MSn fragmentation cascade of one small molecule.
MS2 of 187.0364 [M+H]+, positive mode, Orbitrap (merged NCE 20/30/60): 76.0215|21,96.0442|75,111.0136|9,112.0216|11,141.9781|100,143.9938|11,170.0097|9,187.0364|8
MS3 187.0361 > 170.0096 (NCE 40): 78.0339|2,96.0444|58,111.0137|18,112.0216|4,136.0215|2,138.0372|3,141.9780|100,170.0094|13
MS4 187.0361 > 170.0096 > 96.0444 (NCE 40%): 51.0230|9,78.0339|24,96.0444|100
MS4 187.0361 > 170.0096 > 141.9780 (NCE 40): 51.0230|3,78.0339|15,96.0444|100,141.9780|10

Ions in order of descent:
C7H11N2S2+ -(H3N)-> C7H8NS2+ -(C2H4)-> C5H4NS2+
{"formula": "C7H10N2S2", "name": "2-(pyridin-2-yldisulfanyl)ethanamine", "smiles": "NCCSSc1ccccn1"}
